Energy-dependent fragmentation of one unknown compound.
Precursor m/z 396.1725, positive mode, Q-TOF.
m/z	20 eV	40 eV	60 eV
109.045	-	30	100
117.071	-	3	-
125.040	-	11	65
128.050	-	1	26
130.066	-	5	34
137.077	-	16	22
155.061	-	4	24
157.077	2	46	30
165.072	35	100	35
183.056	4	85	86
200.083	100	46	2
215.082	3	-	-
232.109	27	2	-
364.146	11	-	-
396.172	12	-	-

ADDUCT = [M+H]+
FRAGMENTS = 364.146 C21H19FN3O2+, 165.072 C10H10FO+
FORMULA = C22H22FN3O3
SMILES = COCc1c(C(=O)NC2CCCOc3cc(F)ccc32)cnn1-c1ccccc1
NAME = N-(8-fluoro-2,3,4,5-tetrahydro-1-benzoxepin-5-yl)-5-(methoxymethyl)-1-phenyl-1H-pyrazole-4-carboxamide
